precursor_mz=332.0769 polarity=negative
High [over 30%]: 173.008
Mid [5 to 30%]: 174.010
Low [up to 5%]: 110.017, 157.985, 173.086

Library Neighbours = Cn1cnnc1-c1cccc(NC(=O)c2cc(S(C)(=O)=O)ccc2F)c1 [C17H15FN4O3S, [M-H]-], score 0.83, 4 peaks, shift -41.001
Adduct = [M-H]-
Neutral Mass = 333.0835
Formula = C17H16FNO3S
Fragments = 173.008 C7H6FO2S-
Smiles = C1c2ccccc2C1CNC(=O)c1cc(S(C)(=O)=O)ccc1F
Instrument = Bruker timsTOF Pro 2
Collision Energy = 20 eV
Ccs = 181.5
